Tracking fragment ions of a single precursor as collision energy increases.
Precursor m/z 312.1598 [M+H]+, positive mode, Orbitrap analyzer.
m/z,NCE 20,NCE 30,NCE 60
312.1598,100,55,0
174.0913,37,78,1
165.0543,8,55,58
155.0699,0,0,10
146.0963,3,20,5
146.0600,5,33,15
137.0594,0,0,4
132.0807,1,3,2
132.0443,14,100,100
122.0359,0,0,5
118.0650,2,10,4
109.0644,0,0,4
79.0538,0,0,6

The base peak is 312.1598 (C19H22NO3+) when the collision energy is low and 132.0443 (C8H6NO+) when it is high.
- Note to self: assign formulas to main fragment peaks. 174.0913 C11H12NO+; 165.0543 C9H9O3+; 146.0963 C10H12N+; 146.0600 C9H8NO+; 132.0443 C8H6NO+; 118.0650 C8H8N+
- Molecular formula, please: C19H21NO3
- Annotated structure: COc1ccc(C(=O)N2CCCCc3ccccc32)cc1OC
